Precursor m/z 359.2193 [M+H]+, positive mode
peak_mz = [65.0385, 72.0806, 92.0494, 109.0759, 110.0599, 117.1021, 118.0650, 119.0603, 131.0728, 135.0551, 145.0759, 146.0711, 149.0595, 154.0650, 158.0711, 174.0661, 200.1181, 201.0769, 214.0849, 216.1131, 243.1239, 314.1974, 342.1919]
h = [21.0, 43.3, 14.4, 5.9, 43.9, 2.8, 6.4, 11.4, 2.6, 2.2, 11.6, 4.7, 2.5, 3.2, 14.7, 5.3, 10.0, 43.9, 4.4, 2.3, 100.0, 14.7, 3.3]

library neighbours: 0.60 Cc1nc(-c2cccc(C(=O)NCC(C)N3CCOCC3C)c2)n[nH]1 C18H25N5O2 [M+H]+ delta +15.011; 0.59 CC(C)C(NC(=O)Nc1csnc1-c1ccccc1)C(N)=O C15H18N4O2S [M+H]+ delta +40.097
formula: C18H26N6O2
fragments: 243.1239 C13H15N4O+, 201.0769 C10H9N4O+, 110.0599 C6H8NO+, 72.0806 C4H10N+, 65.0385 C5H5+
smiles: CCCc1c(NC(=O)NC(CCC)C(N)=O)cnn1-c1cc(C)ccn1
instrument: Orbitrap ID-X, MSn scans merged into one pseudo-MS2
collision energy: stepped or merged NCE 15/20/40/60
